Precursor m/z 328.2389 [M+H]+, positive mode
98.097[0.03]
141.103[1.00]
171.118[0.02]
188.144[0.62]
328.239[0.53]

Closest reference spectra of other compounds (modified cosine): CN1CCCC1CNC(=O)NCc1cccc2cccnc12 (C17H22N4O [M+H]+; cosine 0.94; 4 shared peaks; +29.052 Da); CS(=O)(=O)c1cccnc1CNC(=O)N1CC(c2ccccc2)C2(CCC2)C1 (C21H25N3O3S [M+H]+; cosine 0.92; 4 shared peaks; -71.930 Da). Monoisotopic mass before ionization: 327.2311. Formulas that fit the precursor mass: C20H29N3O (+1.7 ppm), C10H27F2N9O (+2.9 ppm), C15H29F4N3 (+5.7 ppm), C13H26FN9 (+6.4 ppm); 11 CHNOPSFCl formulas within 10 ppm. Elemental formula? C20H29N3O. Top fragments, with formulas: 188.144 C13H18N+; 141.103 C7H13N2O+; 98.097 C6H12N+. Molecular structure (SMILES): CN1CCCC(NC(=O)N2C3CCC2CC(c2ccccc2)C3)C1. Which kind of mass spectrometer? Bruker timsTOF Pro 2. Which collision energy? 20 eV. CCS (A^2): 193.5.
